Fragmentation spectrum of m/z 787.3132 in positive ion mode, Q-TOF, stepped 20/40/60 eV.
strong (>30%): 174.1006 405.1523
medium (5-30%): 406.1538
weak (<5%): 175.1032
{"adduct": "[2M+Na]+", "formula": "C18H21F3N4O2", "fragments": "174.1006 C8H13N3Na+", "smiles": "c1(OC(F)(F)F)ccccc1CCNC(=O)N1CCC(c2nccn2C)C1"}
